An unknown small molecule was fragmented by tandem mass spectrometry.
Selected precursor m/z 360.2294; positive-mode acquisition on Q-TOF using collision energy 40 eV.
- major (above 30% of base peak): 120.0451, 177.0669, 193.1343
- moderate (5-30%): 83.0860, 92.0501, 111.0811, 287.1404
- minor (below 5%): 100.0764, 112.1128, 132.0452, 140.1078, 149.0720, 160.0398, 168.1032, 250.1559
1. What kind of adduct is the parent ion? [M+H]+
2. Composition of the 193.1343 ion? C11H17N2O+
3. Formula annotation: C20H29N3O3
4. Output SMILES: CCN(CC)C(=O)c1cccc(NC(=O)CNC(=O)C2CCCCC2)c1
